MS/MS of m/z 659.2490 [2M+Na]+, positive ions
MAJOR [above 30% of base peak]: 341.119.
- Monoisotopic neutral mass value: 318.1304
- Which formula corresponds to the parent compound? C13H17F3N4O2
- MS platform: Bruker timsTOF Pro 2
- Which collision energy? 60 eV
- CCS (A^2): 246.6
